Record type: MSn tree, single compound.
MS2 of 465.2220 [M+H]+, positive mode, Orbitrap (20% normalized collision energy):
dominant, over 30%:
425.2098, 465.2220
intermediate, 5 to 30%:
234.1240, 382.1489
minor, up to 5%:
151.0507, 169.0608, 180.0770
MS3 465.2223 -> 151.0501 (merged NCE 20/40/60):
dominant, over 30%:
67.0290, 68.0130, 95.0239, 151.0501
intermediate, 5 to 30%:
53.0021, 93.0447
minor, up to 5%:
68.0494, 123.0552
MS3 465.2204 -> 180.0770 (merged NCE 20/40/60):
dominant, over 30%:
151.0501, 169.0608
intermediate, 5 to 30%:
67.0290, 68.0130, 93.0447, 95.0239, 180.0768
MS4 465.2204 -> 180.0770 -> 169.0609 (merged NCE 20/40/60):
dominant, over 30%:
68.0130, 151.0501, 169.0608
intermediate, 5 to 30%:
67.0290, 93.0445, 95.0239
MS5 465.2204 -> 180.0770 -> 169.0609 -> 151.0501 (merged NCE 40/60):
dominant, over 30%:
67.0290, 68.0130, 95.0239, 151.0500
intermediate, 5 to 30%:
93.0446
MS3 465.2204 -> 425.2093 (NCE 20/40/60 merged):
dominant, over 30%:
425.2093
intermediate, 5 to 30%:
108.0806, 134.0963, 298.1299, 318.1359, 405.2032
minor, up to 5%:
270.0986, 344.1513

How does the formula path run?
C22H28F3N6O2+ -(C15H21F3N4)-> C7H7N2O2+
C22H28F3N6O2+ -(C14H18F3N3)-> C8H10N3O2+
C22H28F3N6O2+ -(F2H2)-> C22H26FN6O2+
Formula: C22H27F3N6O2
Smiles: O=C(c1cc2n(n1)CCCO2)N1CCC(N2CCN(c3ccc(C(F)(F)F)cn3)CC2)CC1
